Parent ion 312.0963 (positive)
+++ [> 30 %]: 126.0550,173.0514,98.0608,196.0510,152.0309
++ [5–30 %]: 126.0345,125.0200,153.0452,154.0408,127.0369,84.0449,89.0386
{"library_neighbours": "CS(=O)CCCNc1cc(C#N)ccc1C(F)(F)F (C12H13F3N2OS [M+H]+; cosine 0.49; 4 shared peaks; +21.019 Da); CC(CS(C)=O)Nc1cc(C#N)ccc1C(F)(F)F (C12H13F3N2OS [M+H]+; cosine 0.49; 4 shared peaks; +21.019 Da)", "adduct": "[M+H]+", "neutral_mass": "311.0882", "formula": "C14H12F3N3O2", "fragments": "196.0510 C11H6N3O+; 173.0514 C10H6FN2+; 152.0309 C8H4F2N+; 126.0550 C6H8NO2+; 98.0608 C5H8NO+", "rdbe": "9", "groups": "imide; aniline nitrogen; nitrile; benzene ring; trifluoromethyl", "smiles": "N#Cc1ccc(C(F)(F)F)c(NCCN2C(=O)CCC2=O)c1", "name": "3-{[2-(2,5-dioxopyrrolidin-1-yl)ethyl]amino}-4-(trifluoromethyl)benzonitrile", "instrument": "Bruker timsTOF Pro 2", "collision_energy": "60 eV", "ccs": "168.2"}
